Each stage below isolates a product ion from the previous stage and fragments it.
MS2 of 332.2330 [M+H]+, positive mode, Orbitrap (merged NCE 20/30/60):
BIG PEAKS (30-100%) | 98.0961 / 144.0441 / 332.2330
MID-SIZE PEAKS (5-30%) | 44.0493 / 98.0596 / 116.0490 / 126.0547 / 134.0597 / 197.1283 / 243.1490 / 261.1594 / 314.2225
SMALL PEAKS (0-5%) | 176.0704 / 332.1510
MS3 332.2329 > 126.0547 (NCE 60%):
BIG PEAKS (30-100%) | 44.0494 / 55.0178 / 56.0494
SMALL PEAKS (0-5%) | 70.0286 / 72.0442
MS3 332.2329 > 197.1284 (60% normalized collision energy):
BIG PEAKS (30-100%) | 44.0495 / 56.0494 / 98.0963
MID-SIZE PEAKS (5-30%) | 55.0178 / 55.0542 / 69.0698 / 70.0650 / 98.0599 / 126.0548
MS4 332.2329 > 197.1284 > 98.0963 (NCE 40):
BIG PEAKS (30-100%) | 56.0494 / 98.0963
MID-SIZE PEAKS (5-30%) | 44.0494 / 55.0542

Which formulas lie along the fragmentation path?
C19H30N3O2+ -(C13H22N2)-> C6H8NO2+
C19H30N3O2+ -(C9H13N)-> C10H17N2O2+ -(C4H5NO2)-> C6H12N+
Q: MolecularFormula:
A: C19H29N3O2
Q: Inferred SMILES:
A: CC(C)c1ccc(NC(=O)CCC(=O)NCCN2CCCC2)cc1
